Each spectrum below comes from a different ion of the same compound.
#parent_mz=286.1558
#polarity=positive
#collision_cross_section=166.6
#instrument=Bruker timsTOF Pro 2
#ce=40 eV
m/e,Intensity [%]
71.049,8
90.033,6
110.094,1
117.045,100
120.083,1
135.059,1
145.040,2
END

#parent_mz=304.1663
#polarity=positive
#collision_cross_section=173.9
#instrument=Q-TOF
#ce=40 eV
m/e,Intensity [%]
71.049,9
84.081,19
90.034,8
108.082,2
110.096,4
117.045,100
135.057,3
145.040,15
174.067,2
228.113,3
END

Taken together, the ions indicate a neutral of 303.1591 from 286.1558 as [M+H-H2O]+, 303.1590 from 304.1663 as [M+H]+.
formula	C16H21N3O3
fragments	from the [M+H]+ precursor, 145.040 C8H5N2O+, 117.045 C7H5N2+, 90.034 C6H4N+, 84.081 C5H10N+, 71.049 C4H7O+
smiles	COCC1CN(C(=O)c2ccc(C#N)c(C)n2)CC(C)(C)O1
